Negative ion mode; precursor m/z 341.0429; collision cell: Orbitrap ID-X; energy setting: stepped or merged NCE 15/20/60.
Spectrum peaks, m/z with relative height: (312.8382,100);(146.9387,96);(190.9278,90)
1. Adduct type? [M+Cl]-
2. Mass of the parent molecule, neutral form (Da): 306.0740
3. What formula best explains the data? C15H14O7
